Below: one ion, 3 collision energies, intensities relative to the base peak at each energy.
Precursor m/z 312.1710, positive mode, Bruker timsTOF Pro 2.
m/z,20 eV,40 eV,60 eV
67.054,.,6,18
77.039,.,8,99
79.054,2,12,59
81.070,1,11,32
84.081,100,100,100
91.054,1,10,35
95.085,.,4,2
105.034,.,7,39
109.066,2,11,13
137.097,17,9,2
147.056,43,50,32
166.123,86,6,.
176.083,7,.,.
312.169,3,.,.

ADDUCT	[M+H]+
FRAGMENTS	166.123 C10H16NO+; 147.056 C8H7N2O+; 137.097 C9H13O+; 109.066 C7H9O+; 105.034 C7H5O+; 91.054 C7H7+; 84.081 C5H10N+; 81.070 C6H9+
FORMULA	C18H21N3O2
SMILES	c1ccc(-c2nnc(CNC3C4CCOC4C34CCC4)o2)cc1
